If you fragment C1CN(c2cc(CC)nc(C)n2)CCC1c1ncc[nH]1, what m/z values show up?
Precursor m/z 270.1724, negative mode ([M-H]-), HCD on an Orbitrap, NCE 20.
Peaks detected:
121.077 157 C7H9N2-
136.088 43 C7H10N3-
270.172 999 C15H20N5-
